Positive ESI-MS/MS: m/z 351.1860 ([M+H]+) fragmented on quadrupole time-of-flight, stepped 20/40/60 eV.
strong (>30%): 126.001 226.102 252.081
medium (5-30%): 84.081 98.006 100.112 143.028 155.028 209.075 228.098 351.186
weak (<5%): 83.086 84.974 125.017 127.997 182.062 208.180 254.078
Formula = C17H26N4O2S
Smiles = Cc1nc(C(=O)N2CCC(NC(=O)NC3CCCCC3)CC2)cs1
